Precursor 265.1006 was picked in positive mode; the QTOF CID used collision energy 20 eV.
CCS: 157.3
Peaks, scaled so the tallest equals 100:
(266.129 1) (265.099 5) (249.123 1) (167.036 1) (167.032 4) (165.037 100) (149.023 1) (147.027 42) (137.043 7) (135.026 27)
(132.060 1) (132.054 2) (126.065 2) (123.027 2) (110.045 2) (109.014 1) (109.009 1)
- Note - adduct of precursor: [M+H]+
- What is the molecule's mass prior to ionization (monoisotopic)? 264.0932
- What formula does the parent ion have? C13H17N2O2S+
- Assign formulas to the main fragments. 165.037 C9H9OS+; 147.027 C9H7S+; 137.043 C8H9S+; 135.026 C8H7S+
- What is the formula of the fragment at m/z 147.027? C9H7S+
- Precursor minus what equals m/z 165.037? C4H8N2O
- Determine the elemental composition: C13H16N2O2S
- In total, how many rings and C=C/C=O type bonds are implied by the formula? 7
- Substructures: amide, lactam, thioether, benzene ring, piperazine
- Elucidated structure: CCSc1ccccc1C(=O)N1CCNC(=O)C1
